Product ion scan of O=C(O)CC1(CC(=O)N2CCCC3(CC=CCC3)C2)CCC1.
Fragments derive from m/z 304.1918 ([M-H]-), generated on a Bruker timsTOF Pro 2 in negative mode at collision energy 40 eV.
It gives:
<peakList>
  <Peak mz="304.192" h="72.4" assignment="C18H26NO3-"/>
  <Peak mz="260.202" h="5.4" assignment="C17H26NO-"/>
  <Peak mz="232.171" h="77.3" assignment="C15H22NO-"/>
  <Peak mz="216.140" h="2.8" assignment="C14H18NO-"/>
  <Peak mz="192.140" h="17.1" assignment="C12H18NO-"/>
  <Peak mz="190.125" h="21.4" assignment="C12H16NO-"/>
  <Peak mz="178.122" h="2.1" assignment="C11H16NO-"/>
  <Peak mz="176.108" h="27.2" assignment="C11H14NO-"/>
  <Peak mz="153.056" h="36.3" assignment="C8H9O3-"/>
  <Peak mz="140.108" h="3.6" assignment="C8H14NO-"/>
  <Peak mz="125.024" h="14.3" assignment="C6H5O3-"/>
  <Peak mz="121.101" h="5.3" assignment="C9H13-"/>
  <Peak mz="112.078" h="2.5" assignment="C6H10NO-"/>
  <Peak mz="109.066" h="100.0" assignment="C7H9O-"/>
  <Peak mz="100.077" h="19.8" assignment="C5H10NO-"/>
  <Peak mz="81.035" h="71.2" assignment="C5H5O-"/>
</peakList>
Collision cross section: 177.1
